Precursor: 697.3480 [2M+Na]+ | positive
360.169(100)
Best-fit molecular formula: C20H23N3O2
Interpreted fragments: 360.169 C20H23N3NaO2+
MS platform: Bruker timsTOF Pro 2
Collision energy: 20/40/60 eV combined
Collision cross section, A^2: 280.4
